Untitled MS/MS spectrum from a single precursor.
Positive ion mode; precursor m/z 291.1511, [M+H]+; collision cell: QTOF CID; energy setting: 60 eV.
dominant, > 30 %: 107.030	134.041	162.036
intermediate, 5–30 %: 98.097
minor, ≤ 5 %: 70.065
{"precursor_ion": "C16H20FN2O2+", "fragments": "162.036 C9H5FNO+; 134.041 C8H5FN+; 98.097 C6H12N+", "formula": "C16H19FN2O2", "groups": "amide; methoxy; benzene ring; indole; pyrrolidine; aryl fluoride", "smiles": "COCC1(C)CCN(C(=O)c2c[nH]c3cccc(F)c23)C1", "name": "4-fluoro-3-[3-(methoxymethyl)-3-methylpyrrolidine-1-carbonyl]-1H-indole"}
